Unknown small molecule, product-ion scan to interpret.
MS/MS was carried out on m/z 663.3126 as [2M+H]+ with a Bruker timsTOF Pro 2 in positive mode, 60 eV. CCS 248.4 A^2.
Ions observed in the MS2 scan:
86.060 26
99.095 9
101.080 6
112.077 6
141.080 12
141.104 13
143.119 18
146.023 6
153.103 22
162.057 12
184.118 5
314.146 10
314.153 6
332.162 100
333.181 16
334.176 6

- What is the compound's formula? C17H21N3O4
- Identify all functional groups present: amide, methoxy, tertiary amine, nitrile, benzene ring, piperazine, morpholine
- Structure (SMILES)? COc1cc(C#N)ccc1OCC(=O)N1CCN2CCOCC2C1
